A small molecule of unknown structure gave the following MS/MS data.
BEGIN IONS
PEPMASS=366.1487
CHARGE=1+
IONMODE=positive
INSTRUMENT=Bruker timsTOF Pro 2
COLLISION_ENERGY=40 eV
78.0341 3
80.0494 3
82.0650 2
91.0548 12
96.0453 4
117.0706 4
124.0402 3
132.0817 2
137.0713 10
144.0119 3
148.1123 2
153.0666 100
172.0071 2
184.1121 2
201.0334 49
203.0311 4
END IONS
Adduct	[M+H]+
Formula	C17H23N3O4S
Smiles	CNC(=O)c1cc(S(=O)(=O)N(C)CC(O)Cc2ccccc2)cn1C
